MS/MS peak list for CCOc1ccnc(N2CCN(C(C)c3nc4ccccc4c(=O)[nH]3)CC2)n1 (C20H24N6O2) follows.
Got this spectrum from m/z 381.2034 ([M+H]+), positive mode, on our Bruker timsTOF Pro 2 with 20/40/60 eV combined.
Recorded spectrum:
95.024 23
96.045 22
96.081 28
138.067 344
140.082 23
164.082 555
166.098 223
192.114 164
235.156 999
381.204 107
